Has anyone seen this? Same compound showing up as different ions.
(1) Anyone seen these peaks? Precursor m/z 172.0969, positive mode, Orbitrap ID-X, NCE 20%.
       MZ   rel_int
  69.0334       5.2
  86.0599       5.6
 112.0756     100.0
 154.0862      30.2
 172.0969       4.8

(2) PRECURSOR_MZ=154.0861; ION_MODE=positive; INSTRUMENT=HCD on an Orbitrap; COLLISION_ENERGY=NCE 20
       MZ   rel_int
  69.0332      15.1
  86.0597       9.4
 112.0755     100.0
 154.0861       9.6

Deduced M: 171.0896 from 172.0969 as [M+H]+, 171.0894 from 154.0861 as [M+H-H2O]+.
From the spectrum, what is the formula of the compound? C8H13NO3
Peak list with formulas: from the [M+H-H2O]+ precursor, 112.0755 C6H10NO+, 86.0597 C4H8NO+, 69.0332 C4H5O+
Give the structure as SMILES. CC(CC(=O)O)N1CCCC1=O
